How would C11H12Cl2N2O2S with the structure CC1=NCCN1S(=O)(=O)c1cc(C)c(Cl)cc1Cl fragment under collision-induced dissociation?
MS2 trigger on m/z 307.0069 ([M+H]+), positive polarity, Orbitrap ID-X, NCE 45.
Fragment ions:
158.976 (100) <C7H5Cl2+>
83.060 (73) <C4H7N2+>
186.983 (66)
174.972 (65)
222.939 (38) <C7H5Cl2O2S+>
84.068 (32) <C4H8N2+>
55.042 (22) <C3H5N+>
307.007 (8) <C11H13Cl2N2O2S+>
